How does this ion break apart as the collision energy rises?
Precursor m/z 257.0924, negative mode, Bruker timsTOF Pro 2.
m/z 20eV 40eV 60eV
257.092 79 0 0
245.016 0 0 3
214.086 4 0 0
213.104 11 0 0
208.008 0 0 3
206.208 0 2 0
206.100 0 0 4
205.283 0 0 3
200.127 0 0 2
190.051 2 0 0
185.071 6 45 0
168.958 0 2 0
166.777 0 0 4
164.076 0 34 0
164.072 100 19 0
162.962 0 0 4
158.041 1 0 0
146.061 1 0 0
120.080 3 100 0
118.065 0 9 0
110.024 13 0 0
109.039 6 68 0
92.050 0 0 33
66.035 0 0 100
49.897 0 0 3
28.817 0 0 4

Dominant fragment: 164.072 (C9H10NO2-) at low energy, 66.035 (C4H4N-) at high energy.
{"adduct": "[M-H]-", "fragments": "213.104 C13H13N2O-, 185.071 C11H9N2O-, 164.072 C9H10NO2-, 120.080 C8H10N-, 109.039 C5H5N2O-, 92.050 C6H6N-, 66.035 C4H4N-", "formula": "C14H14N2O3", "smiles": "O=C(O)CCc1ccc(NC(=O)c2ccc[nH]2)cc1"}
